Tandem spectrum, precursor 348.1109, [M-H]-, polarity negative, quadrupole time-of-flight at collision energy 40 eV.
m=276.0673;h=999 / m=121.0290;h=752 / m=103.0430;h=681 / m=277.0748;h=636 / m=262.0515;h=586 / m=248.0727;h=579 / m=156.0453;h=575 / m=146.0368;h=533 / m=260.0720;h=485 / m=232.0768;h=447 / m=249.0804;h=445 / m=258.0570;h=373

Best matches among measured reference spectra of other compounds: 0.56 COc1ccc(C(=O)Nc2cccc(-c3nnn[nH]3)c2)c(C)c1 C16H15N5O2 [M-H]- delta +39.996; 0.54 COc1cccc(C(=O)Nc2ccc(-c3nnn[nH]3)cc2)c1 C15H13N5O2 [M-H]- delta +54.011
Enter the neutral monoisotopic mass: 349.1175
Elemental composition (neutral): C18H15N5O3
Fragment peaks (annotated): 262.0515 C16H8NO3-; 260.0720 C17H10NO2-; 248.0727 C16H10NO2-; 156.0453 C10H6NO-; 103.0430 C7H5N-
List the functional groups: amide, methoxy, benzene ring, furan
Identified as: 5-methoxy-2-methyl-N-[3-(1H-1,2,3,4-tetrazol-5-yl)phenyl]-1-benzofuran-3-carboxamide
Proposed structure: COc1ccc2oc(C)c(C(=O)Nc3cccc(-c4nnn[nH]4)c3)c2c1
